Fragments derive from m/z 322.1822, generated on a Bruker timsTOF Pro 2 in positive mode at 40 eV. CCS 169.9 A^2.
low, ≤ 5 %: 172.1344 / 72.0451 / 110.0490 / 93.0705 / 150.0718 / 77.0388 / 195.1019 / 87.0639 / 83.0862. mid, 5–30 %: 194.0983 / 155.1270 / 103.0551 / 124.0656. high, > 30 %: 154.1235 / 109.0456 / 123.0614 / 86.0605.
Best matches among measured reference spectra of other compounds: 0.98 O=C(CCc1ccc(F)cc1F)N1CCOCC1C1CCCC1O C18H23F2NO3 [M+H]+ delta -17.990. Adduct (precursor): [M+H]+. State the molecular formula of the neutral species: C18H24FNO3. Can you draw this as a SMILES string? O=C(CCc1ccc(F)cc1)N1CCOCC1C1CCCC1O.
